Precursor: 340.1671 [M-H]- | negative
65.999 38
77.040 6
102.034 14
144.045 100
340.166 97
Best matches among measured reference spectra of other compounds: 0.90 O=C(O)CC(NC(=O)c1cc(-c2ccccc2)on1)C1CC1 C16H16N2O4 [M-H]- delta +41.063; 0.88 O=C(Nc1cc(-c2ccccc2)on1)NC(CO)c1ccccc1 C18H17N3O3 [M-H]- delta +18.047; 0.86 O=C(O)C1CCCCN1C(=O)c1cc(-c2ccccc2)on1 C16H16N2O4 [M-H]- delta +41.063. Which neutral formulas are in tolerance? C12H29ClN5O2P (-1.1 ppm), C19H23N3O3 (+1.3 ppm), C9H24FN9O2S (-4.1 ppm), C14H32ClN3S2 (+5.2 ppm), C19H23F4N (-6.7 ppm); 42 CHNOPSFCl formulas within 10 ppm. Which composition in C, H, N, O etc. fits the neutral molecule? C19H23N3O3. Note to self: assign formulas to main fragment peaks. 144.045 C9H6NO-; 77.040 C6H5-; 65.999 C3NO-. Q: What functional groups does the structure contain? amide; lactam; benzene ring. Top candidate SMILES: CC(C)CN1CC(C(=O)NCc2ncc(-c3ccccc3)o2)CC1=O. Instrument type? Bruker timsTOF Pro 2. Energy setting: 20/40/60 eV combined. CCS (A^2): 195.2.
